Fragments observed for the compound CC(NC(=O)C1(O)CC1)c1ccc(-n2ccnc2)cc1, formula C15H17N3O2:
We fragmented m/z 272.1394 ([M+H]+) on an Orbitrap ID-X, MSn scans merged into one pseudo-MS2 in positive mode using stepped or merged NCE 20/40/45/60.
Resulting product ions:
105.0572 17
156.0680 16
171.0917 52
172.0869 15
172.0995 21
173.0948 15
188.1182 49
272.1395 100
